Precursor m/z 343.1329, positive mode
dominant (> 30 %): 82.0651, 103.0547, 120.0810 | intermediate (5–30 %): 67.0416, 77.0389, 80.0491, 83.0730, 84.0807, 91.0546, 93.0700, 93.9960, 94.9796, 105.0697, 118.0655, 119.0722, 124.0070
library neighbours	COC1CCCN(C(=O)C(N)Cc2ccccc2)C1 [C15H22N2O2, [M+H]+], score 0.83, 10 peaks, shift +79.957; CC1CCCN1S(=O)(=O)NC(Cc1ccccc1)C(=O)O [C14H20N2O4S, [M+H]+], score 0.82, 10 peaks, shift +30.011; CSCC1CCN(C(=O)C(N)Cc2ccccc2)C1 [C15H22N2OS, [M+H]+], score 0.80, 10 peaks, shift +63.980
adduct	[M+H]+
neutral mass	342.1249
formula	C15H22N2O5S
smiles	COC1CCN(S(=O)(=O)NC(Cc2ccccc2)C(=O)O)CC1
instrument	Bruker timsTOF Pro 2
collision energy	60 eV
ccs	173.2
